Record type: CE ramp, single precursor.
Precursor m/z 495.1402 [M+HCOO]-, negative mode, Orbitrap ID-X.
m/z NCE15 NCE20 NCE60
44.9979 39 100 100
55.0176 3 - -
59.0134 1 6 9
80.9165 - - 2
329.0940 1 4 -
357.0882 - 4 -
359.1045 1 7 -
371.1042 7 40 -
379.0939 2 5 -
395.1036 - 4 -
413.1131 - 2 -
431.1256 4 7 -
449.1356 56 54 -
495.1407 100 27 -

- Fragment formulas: 449.1356 C23H26ClO7-; 371.1042 C21H20ClO4-
- Write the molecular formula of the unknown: C23H27ClO7
- SMILES: OCC1OC(c2ccc(Cl)c(Cc3ccc(OC4CCOC4)cc3)c2)C(O)C(O)C1O
- Which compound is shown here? Empagliflozin
